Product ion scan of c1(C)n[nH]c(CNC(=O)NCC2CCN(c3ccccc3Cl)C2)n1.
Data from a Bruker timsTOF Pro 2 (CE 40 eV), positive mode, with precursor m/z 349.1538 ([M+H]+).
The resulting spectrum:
84.056(49) / 96.056(546) / 113.083(285) / 138.011(62) / 139.063(76) / 140.027(265) / 166.043(89) / 192.058(1000) / 194.074(586) / 201.104(33) / 202.111(91) / 237.080(992)
